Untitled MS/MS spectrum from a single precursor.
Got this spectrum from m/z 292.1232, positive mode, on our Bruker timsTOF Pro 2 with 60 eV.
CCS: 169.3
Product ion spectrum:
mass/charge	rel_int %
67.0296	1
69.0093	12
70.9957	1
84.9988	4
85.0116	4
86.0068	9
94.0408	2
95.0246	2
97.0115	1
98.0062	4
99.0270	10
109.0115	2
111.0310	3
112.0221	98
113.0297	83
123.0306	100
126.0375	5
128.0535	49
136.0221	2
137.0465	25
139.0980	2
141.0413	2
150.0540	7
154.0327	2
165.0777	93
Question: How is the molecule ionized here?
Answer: [M+H]+
Question: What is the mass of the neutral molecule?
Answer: 291.1154
Question: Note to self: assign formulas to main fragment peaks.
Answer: 165.0777 C7H9N4O+, 123.0306 C4H3N4O+, 112.0221 C5H6NS+
Question: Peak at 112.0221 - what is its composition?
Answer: C5H6NS+
Question: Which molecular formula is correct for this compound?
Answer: C13H17N5OS
Question: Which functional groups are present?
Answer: amide; thiazole
Question: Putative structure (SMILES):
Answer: CC(C)c1ncsc1C(=O)Nc1nnc2n1CCCC2
